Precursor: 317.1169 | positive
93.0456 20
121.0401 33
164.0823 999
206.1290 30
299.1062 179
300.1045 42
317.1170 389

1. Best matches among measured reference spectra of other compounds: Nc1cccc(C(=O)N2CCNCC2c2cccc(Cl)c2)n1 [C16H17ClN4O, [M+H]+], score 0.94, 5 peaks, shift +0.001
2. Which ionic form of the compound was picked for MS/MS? [M+H]+
3. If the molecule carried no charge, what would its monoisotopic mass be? 316.1091
4. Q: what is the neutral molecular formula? C16H17ClN4O
5. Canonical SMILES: Nc1cccc(C(=O)N2CCNCC2c2ccccc2Cl)n1
6. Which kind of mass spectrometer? Bruker timsTOF Pro 2
7. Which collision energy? 20 eV
8. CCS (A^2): 172.9
